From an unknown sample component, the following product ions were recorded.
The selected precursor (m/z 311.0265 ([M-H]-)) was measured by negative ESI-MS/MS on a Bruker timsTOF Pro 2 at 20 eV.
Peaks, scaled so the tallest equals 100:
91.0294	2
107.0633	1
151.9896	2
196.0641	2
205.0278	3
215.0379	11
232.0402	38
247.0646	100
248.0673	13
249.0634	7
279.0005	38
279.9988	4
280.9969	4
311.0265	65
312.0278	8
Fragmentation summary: 279.0005 C12H8ClN2O2S-
What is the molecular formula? C13H13ClN2O3S
Suggested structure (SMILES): COc1ccc(Cl)cc1S(=O)(=O)Nc1cc(C)ccn1
